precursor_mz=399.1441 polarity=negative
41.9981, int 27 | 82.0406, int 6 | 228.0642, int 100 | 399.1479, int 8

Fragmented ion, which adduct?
[M-H]-
So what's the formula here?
C21H19F3N4O
Which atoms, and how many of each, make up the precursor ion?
C21H18F3N4O-
Marker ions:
41.9981 = cyanate
Give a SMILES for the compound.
Cc1nc(C(NC(=O)C2CC2c2ccc(C(F)(F)F)cc2)c2ccccc2)n[nH]1
Instrument:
Orbitrap ID-X
Energy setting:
30% (normalized)
